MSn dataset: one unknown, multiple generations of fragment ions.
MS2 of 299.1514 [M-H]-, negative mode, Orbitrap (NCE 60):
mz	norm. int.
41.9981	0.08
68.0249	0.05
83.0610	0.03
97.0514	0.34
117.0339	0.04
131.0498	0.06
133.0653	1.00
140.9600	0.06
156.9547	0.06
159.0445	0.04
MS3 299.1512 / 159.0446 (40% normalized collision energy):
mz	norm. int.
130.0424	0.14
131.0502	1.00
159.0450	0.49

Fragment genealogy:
C16H19N4O2-, minus C6H12N4 gives C10H7O2-
Candidate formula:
C16H20N4O2
Structure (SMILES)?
CC(C)n1cnnc1CNC(=O)C1CCOc2ccccc21
